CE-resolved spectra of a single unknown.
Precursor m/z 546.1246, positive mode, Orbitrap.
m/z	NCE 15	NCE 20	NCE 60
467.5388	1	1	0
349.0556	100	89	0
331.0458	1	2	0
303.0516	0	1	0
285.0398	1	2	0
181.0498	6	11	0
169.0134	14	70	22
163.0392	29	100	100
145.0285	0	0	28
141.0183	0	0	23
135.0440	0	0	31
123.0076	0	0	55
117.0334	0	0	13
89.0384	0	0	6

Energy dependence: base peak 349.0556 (C16H13O9+) at low CE -> 163.0392 (C9H7O3+) at high CE.
Question: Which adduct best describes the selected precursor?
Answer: [M+NH4]+
Question: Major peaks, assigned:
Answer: 349.0556 C16H13O9+, 181.0498 C9H9O4+, 169.0134 C7H5O5+, 163.0392 C9H7O3+, 145.0285 C9H5O2+, 141.0183 C6H5O4+, 135.0440 C8H7O2+, 123.0076 C6H3O3+
Question: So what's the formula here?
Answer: C25H20O13
Question: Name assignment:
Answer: (2S,3R,4R)-3,4-bis[[(E)-3-(3,4-dihydroxyphenyl)prop-2-enoyl]oxy]-3,4-dihydro-2H-pyran-2,6-dicarboxylic acid
Question: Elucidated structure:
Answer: O=C(C=Cc1ccc(O)c(O)c1)OC1C=C(C(=O)O)OC(C(=O)O)C1OC(=O)C=Cc1ccc(O)c(O)c1
